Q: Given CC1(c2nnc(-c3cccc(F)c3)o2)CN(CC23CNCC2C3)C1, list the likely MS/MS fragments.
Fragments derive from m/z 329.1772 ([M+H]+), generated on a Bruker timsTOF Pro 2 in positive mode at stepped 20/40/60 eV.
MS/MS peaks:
[77.0392|0.04, 79.0552|0.04, 80.0500|0.06, 81.0579|0.05, 94.0656|0.19, 96.0811|0.75, 125.1075|0.05, 162.0721|0.06, 177.0831|0.09, 205.0782|0.46, 234.1046|0.15, 246.1039|0.05, 300.1513|0.08, 329.1784|1.00]
